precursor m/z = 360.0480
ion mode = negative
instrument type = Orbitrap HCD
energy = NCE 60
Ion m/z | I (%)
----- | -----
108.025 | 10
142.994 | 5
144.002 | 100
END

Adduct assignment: [M-H]-. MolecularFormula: C15H17ClFNO4S. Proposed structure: CCOC(=O)C1=CCCCC1S(=O)(=O)Nc1ccc(F)cc1Cl.
